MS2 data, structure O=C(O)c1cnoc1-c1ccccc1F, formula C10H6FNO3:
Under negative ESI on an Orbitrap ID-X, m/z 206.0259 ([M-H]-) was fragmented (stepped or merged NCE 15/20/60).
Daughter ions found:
(65.9982,100%) = C3NO-
(75.0240,8%) = C6H3-
(114.0350,3%) = C8H4N-
(115.0191,7%)
(119.0305,4%)
(134.0408,3%) = C8H5FN-
(135.0250,8%)
(142.0292,6%) = C9H4NO-
(162.0353,88%) = C9H5FNO-
(186.0188,69%) = C10H4NO3-
